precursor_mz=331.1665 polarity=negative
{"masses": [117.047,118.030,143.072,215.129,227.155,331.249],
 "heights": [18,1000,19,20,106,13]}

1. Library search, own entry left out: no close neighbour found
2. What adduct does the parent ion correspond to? [M+HCOO]-
3. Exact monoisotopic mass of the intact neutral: 286.1681
4. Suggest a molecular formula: C17H22N2O2
5. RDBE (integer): 8
6. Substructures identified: amide, nitrile, benzene ring, long alkyl chain
7. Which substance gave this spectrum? 2-(3-cyanophenoxy)-N-cyclooctylacetamide
8. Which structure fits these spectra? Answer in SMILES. N#Cc1cccc(OCC(=O)NC2CCCCCCC2)c1
9. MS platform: Bruker timsTOF Pro 2
10. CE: 40 eV
11. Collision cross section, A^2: 183.4
